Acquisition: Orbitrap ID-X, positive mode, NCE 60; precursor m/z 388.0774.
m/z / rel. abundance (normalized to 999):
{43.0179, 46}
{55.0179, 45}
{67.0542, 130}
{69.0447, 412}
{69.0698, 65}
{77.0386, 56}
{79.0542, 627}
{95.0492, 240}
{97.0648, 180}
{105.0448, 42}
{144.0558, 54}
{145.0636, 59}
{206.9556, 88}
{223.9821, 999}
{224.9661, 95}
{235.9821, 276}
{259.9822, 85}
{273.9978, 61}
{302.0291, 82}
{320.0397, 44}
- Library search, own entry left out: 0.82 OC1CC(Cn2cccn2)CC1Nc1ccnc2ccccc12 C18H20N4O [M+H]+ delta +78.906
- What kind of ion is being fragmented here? [M+H]+
- Formula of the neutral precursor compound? C17H18BrN5O
- Which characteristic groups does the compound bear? alcohol, pyridine, imidazole, aryl bromide
- Resolved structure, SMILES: OC1CC(Cn2ccnc2)CC1Nc1nccc2c(Br)cncc12
